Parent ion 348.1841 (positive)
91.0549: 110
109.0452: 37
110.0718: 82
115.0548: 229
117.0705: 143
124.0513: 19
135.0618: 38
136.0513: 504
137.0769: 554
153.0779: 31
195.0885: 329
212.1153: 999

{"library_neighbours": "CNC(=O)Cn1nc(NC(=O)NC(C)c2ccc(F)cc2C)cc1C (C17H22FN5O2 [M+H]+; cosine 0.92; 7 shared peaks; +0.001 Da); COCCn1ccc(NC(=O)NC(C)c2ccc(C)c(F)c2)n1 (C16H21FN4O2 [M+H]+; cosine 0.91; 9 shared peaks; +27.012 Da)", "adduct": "[M+H]+", "formula": "C17H22FN5O2", "fragments": "212.1153 C8H14N5O2+, 195.0885 C8H11N4O2+, 137.0769 C9H10F+", "diagnostic_ions": "109.0452 = fluorobenzyl", "groups": "amide, urea, benzene ring, pyrazole, aryl fluoride", "smiles": "CNC(=O)Cn1nc(NC(=O)NC(C)c2ccc(C)c(F)c2)cc1C", "name": "2-[3-({[(1R)-1-(3-fluoro-4-methylphenyl)ethyl]carbamoyl}amino)-5-methyl-1H-pyrazol-1-yl]-N-methylacetamide", "instrument": "Bruker timsTOF Pro 2", "collision_energy": "20/40/60 eV combined", "ccs": "187.9"}
